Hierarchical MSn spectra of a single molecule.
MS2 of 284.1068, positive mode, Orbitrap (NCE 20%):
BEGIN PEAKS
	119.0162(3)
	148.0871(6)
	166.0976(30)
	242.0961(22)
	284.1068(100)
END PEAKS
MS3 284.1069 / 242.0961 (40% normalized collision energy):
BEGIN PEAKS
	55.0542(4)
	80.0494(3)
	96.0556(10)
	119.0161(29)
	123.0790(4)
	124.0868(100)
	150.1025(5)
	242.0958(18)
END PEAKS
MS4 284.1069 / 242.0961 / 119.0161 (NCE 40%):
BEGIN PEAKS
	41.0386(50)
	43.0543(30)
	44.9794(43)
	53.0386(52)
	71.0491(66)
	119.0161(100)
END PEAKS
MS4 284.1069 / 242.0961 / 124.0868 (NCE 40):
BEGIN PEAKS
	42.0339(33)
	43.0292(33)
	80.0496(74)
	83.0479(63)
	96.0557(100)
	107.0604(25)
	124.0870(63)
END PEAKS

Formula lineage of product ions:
C12H18N3O3S+, minus C2H2O gives C10H16N3O2S+, minus C6H9N3 gives C4H7O2S+
C12H18N3O3S+, minus C2H2O gives C10H16N3O2S+, minus C4H6O2S gives C6H10N3+
1. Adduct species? [M+H]+
2. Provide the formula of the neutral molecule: C12H17N3O3S
3. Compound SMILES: CC(=O)Nc1cc(C2CC2)nn1C1CCS(=O)(=O)C1
